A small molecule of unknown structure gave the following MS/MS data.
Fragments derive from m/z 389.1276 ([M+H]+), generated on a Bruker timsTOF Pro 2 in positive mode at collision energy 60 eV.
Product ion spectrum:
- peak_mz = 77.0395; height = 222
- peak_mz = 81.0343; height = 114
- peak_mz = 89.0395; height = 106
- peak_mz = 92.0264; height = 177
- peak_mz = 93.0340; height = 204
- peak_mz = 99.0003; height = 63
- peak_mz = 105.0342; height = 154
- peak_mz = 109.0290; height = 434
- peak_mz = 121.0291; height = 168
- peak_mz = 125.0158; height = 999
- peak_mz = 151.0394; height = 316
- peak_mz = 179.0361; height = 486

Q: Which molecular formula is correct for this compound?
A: C20H21ClN2O4
Q: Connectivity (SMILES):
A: O=C(O)COc1cccc(C(=O)N2CCN(Cc3ccccc3Cl)CC2)c1
